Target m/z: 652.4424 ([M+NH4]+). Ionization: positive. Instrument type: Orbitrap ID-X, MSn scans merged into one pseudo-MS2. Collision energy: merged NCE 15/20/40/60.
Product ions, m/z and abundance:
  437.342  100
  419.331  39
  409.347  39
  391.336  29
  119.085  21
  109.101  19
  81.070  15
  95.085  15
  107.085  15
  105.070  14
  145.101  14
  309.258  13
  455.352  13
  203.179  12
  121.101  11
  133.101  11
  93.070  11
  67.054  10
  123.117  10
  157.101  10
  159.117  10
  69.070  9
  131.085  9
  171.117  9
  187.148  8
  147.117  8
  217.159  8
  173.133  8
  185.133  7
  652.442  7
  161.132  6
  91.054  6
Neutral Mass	634.4081
Formula	C36H58O9
Precursor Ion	C36H62NO9+
Fragments	437.342 C30H45O2+; 419.331 C30H43O+; 409.347 C29H45O+; 391.336 C29H43+; 119.085 C9H11+; 109.101 C8H13+; 95.085 C7H11+; 81.070 C6H9+
Smiles	CC(CC=CC(C)(C)O)C1CCC2(C)C3C(OC4OC(CO)C(O)C(O)C4O)C=C4C(CCC(O)C4(C)C)C3(C=O)CCC12C
Name	Momordicoside L
